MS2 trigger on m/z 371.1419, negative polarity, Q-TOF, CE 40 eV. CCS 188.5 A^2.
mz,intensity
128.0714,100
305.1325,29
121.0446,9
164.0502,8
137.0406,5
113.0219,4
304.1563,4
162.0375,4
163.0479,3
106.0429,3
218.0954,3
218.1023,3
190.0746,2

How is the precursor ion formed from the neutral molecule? [M+HCOO]-. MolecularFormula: C16H20F2N2O3. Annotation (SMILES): COC(=O)N1CCC(NC(=O)CCc2cccc(F)c2F)CC1.
